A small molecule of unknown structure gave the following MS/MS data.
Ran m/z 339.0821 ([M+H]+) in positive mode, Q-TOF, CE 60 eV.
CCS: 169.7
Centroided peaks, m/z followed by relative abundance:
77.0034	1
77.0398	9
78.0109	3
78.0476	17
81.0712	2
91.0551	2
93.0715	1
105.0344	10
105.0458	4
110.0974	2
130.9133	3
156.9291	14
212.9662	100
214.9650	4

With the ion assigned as [M+H]+, the free molecule has mass 339.0821 - 1.0073 = 338.0748.
The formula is C14H19BrN4O (+1.8 ppm, RDBE 7).
The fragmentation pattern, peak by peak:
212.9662 C7H6BrN2O+, loss of C7H14N2
105.0458 C6H5N2+, loss of C8H15BrN2O
105.0344 C7H5O+, loss of C7H15BrN4
78.0476 C6H6+, loss of C8H14BrN4O
77.0398 C6H5+, loss of C8H15BrN4O
Interpreted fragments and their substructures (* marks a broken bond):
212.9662 *C(=O)c1nn2c(c1Br)CCC2
105.0458 *c1nn2c(c1*)CCC2
What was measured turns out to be NC1CN(C(=O)c2nn3c(c2Br)CCC3)CC12CCC2, i.e. C14H19BrN4O.
